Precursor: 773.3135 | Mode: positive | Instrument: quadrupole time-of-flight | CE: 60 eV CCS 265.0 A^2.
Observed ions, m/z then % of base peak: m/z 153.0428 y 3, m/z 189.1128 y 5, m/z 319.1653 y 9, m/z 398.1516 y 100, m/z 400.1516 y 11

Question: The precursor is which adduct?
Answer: [2M+Na]+
Question: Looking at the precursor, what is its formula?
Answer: C38H50N6NaO6S2+
Question: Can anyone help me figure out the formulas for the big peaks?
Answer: 153.0428 C8H6N2Na+
Question: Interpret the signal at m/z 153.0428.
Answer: C8H6N2Na+
Question: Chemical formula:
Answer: C19H25N3O3S
Question: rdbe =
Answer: 9
Question: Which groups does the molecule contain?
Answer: amide, aniline nitrogen, nitrile, sulfonamide, benzene ring
Question: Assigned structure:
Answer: N#Cc1cccc(N(CC(=O)NC(C)C2CC3CCC2C3)S(C)(=O)=O)c1
